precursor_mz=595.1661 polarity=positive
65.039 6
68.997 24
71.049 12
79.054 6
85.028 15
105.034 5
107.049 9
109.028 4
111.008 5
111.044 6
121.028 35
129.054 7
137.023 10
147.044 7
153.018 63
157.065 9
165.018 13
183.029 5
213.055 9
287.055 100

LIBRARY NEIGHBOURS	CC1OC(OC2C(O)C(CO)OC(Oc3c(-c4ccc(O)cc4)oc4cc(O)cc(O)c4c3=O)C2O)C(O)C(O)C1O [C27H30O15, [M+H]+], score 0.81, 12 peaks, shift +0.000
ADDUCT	[M+H]+
FORMULA	C27H30O15
DIAGNOSTIC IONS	153.018 = flavonoid A-ring RDA ion (1,3A+)
SMILES	CC1OC(OC2C(Oc3c(-c4ccc(O)cc4)oc4cc(O)cc(O)c4c3=O)OC(CO)C(O)C2O)C(O)C(O)C1O
NAME	kaempferol 3-neohesperidoside
REPORTED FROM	Ginkgo biloba, Clitoria ternatea, Allium ursinum, Mallotus metcalfianus and 8 more
INSTRUMENT	Orbitrap ID-X, MSn scans merged into one pseudo-MS2
COLLISION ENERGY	merged NCE 15/20/40/60
